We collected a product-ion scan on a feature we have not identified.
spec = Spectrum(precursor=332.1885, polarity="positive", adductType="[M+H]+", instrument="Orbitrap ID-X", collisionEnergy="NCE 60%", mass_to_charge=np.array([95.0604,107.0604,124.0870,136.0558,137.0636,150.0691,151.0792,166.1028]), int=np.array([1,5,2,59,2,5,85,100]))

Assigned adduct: [M+H]+. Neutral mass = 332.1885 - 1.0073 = 331.1812 Da.
Accurate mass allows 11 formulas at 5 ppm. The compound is C17H22FN5O (+1.2 ppm, 9 rings plus double bonds).
Peak-by-peak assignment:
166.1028 C10H13FN+, loss of C7H10N4O
151.0792 C9H10FN+, loss of C8H13N4O
136.0558 C8H7FN+, loss of C9H16N4O
107.0604 C6H7N2+, loss of C11H16FN3O
Structural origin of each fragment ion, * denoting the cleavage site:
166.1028 *C(C)c1cc(F)ccc1N(C)C
136.0558 *c1cc(F)ccc1N(C)C
107.0604 *Cc1ccnc(C)n1
Result: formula C17H22FN5O, SMILES c1(C(C)NC(=O)NCc2ccnc(C)n2)cc(F)ccc1N(C)C
